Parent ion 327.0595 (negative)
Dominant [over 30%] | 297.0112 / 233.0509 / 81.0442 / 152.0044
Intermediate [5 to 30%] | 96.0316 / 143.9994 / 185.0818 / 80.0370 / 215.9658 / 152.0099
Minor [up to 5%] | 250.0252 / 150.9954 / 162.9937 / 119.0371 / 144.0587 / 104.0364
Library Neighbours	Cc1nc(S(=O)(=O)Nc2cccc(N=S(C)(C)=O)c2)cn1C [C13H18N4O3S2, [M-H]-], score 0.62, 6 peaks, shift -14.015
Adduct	[M-H]-
Formula	C12H16N4O3S2
Fragments	297.0112 C10H9N4O3S2-, 143.9994 C4H4N2O2S-, 81.0442 C4H5N2-
Smiles	n1cc(S(=O)(=O)Nc2cccc(N=S(C)(C)=O)c2)[nH]c1C
Instrument	Bruker timsTOF Pro 2
Collision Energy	40 eV
Ccs	184.3
